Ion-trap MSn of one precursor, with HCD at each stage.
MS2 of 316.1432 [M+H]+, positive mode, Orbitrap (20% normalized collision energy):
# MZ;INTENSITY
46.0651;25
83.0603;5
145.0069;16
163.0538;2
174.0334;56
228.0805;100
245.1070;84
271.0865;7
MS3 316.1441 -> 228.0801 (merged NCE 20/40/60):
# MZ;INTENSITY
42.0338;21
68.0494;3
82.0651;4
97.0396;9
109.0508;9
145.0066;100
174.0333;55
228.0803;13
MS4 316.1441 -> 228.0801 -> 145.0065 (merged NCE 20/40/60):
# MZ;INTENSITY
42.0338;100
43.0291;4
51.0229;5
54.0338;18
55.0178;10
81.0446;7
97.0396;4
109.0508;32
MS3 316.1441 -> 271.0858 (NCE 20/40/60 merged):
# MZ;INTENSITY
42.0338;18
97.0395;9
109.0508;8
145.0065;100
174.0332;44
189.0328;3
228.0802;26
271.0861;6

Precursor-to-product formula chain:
C12H22N5O3S+ -(C3H8N2O)-> C9H14N3O2S+ -(C5H9N)-> C4H5N2O2S+
C12H22N5O3S+ -(C2H7N)-> C10H15N4O3S+
Formula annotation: C12H21N5O3S. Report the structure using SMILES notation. S(=O)(=O)(c1cnn(C)c1)N1CCC(NC(=O)NCC)CC1.
